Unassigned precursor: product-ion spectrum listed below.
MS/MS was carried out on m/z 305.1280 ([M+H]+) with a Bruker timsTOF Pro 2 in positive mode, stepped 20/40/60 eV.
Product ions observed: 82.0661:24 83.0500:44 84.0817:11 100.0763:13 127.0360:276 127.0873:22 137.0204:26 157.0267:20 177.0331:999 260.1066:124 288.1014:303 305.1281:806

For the [M+H]+ case the neutral comes to 305.1280 - 1.0073 = 304.1207 Da.
Neutral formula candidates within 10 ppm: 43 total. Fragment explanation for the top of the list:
C11H20N4O4S +0.6 ppm, 62%
C9H22F2N4OS2 +1.4 ppm, 78%
C9H22FN2O6P +2.5 ppm, 78%
C14H16F4N2O +2.8 ppm, 96%
C12H13FN8O +3.6 ppm, 80%
Of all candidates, C14H16F4N2O explains the product ions best (+2.8 ppm, RDBE 6).
Peak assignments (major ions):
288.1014 C14H14F4NO+, loss of ammonia (H3N)
260.1066 C13H14F4N+, loss of formamide (or NH3 + CO) (CH3NO)
83.0500 C5H7O+, loss of C9H10F4N2
Substructures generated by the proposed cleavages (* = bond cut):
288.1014 *C(=O)C1CN(Cc2cc(C(F)(F)F)ccc2F)CC1C
260.1066 *C1CN(Cc2cc(C(F)(F)F)ccc2F)CC1C
Verdict: CC1CN(Cc2cc(C(F)(F)F)ccc2F)CC1C(N)=O (formula C14H16F4N2O).
